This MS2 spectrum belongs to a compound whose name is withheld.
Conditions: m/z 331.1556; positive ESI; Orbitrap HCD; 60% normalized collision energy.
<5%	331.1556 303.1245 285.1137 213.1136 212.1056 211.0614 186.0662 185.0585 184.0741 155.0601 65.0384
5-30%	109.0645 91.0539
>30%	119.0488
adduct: [M+H]+
formula: C20H18N4O
smiles: CCn1nc(NC(=O)c2ccc(C)cc2)c2cc3ccccc3nc21
